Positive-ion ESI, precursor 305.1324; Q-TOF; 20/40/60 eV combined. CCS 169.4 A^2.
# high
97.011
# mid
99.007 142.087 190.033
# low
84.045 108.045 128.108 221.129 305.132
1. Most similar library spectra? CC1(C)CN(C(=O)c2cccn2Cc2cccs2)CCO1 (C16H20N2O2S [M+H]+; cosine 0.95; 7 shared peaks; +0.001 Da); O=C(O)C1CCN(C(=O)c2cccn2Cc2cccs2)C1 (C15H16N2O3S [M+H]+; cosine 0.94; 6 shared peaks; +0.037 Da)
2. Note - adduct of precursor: [M+H]+
3. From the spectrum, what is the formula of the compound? C16H20N2O2S
4. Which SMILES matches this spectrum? CC1CN(C(=O)c2cccn2Cc2cccs2)CC(C)O1
